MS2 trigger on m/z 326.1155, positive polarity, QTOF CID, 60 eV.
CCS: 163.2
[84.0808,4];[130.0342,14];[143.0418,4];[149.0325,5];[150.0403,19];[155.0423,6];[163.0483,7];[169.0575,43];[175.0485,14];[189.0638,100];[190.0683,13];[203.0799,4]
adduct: [M+H]+
candidate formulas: C15H20FN3S2 (-0.1 ppm), C12H18F3N3O2S (+3.2 ppm), C9H14F3N7O3 (-8.6 ppm); 55 CHNOPSFCl formulas within 10 ppm
formula: C12H18F3N3O2S
fragments: 189.0638 C8H8F3N2+, 175.0485 C7H6F3N2+, 169.0575 C8H7F2N2+
groups: sulfonamide; imidazole; trifluoromethyl
smiles: FC(F)(F)c1cn2c(n1)CCC(CN(C)S(=O)(=O)CC)C2
